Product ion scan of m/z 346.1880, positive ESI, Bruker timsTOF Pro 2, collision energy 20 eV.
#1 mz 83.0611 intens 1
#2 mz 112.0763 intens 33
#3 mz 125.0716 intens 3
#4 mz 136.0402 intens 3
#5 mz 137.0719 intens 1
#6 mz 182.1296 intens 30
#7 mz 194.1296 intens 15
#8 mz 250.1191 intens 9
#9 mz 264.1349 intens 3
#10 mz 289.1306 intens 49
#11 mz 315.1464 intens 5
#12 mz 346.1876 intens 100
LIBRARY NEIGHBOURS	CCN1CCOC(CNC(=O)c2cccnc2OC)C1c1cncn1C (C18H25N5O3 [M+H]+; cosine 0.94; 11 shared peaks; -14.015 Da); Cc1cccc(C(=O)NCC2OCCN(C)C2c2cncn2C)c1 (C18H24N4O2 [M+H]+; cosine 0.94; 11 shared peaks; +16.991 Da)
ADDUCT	[M+H]+
CANDIDATE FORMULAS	C9H25ClFN9O2 (+1.0 ppm), C17H23N5O3 (+1.8 ppm), C16H27NO7 (+5.7 ppm), C10H28FN7OS2 (+7.7 ppm); 37 CHNOPSFCl formulas within 10 ppm
FORMULA	C17H23N5O3
FRAGMENTS	289.1306 C14H17N4O3+; 182.1296 C9H16N3O+; 112.0763 C6H10NO+
GROUPS	amide, methoxy, tertiary amine, pyridine, morpholine, imidazole
SMILES	COc1ncccc1C(=O)NCC1OCCN(C)C1c1cncn1C
NAME	2-methoxy-N-{[(2S,3S)-4-methyl-3-(1-methyl-1H-imidazol-5-yl)morpholin-2-yl]methyl}pyridine-3-carboxamide
